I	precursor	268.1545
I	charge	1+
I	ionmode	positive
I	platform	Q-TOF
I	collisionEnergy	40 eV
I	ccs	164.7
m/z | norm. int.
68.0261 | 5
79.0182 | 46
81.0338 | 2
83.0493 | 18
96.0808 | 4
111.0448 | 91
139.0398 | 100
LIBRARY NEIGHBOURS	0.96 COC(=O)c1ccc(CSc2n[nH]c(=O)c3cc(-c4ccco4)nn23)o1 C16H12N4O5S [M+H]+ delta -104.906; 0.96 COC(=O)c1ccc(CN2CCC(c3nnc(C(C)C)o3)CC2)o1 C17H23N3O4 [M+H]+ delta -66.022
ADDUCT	[M+H]+
FORMULA	C14H21NO4
FRAGMENTS	139.0398 C7H7O3+; 111.0448 C6H7O2+; 96.0808 C6H10N+; 83.0493 C5H7O+; 79.0182 C5H3O+; 68.0261 C4H4O+
SMILES	COCC1CCCN(Cc2ccc(C(=O)OC)o2)C1
